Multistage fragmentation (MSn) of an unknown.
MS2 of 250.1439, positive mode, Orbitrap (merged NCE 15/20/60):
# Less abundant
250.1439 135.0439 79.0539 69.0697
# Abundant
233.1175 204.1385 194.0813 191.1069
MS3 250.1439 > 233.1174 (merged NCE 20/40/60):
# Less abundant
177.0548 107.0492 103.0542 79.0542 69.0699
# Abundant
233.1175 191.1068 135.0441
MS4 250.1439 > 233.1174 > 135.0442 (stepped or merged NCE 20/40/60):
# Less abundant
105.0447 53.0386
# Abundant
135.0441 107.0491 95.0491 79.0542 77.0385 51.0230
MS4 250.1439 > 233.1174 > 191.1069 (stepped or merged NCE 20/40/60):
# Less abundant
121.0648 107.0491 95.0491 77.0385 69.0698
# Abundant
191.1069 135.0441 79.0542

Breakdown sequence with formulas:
C14H20NO3+ -(H3N)-> C14H17O3+ -(C6H10O)-> C8H7O2+
C14H20NO3+ -(H3N)-> C14H17O3+ -(C2H2O)-> C12H15O2+
{"adduct": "[M+H]+", "formula": "C14H19NO3", "class": "Carboxylic acids and derivatives / Amino acids, peptides, and analogues", "smiles": "CC(C)=CCc1cc(CC(N)C(=O)O)ccc1O", "name": "3-dimethylallyl-l-tyrosine"}
